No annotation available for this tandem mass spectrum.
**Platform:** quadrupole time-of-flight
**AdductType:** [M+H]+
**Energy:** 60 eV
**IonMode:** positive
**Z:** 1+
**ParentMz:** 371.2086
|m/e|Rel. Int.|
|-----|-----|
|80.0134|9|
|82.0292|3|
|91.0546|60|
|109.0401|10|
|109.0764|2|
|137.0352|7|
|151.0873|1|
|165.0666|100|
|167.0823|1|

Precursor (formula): C20H27N4O3+. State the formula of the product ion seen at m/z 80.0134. C4H2NO+. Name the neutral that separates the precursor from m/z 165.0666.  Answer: C12H18N2O. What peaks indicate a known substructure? 91.0546 = benzyl/tropylium. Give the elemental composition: C20H26N4O3. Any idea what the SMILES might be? Cc1c(C(=O)NCC2CN(Cc3ccccc3)CCO2)nn2c1OCCC2.
